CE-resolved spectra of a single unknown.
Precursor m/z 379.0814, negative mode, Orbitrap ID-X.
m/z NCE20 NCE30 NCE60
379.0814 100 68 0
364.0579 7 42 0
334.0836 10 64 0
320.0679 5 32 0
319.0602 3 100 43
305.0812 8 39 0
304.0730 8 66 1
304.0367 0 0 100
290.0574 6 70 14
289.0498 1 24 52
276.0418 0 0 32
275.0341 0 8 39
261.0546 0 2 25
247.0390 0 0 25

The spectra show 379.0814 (C21H15O7-) as the strongest signal at low energy, with 304.0367 (C18H8O5-) taking its place at high energy.
Fragmented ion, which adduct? [M-H]-
So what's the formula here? C21H16O7
Natural-product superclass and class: Shikimates and Phenylpropanoids > Lignans
Name: Diphyllin
Which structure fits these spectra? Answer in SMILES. c12c(c(O)c3cc(OC)c(OC)cc3c1-c1ccc3c(c1)OCO3)COC2=O
